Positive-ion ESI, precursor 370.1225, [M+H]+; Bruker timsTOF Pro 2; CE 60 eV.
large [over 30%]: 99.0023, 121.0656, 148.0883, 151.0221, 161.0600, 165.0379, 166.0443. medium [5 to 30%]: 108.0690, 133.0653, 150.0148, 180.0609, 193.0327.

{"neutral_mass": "369.1147", "formula": "C19H19N3O3S", "smiles": "c1(C)c(O)ccc2c(CSc3nnc(C4CC4)n3C3CC3)cc(=O)oc12"}
